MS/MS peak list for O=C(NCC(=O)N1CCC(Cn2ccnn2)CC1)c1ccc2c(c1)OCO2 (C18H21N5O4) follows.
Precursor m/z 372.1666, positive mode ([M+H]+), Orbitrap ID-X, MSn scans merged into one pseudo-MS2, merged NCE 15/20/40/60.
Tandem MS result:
(206.045, 14%) C10H8NO4+
(167.129, 100%) C8H15N4+
(149.023, 70%) C8H5O3+
(139.039, 3%)
(121.028, 4%) C7H5O2+
(98.096, 70%) C6H12N+
(96.081, 2%) C6H10N+
(70.065, 3%) C4H8N+
(69.070, 6%) C5H9+
(65.038, 7%) C5H5+
(56.049, 6%) C3H6N+
(44.050, 11%) C2H6N+
(42.034, 5%) C2H4N+
(41.039, 4%) C3H5+
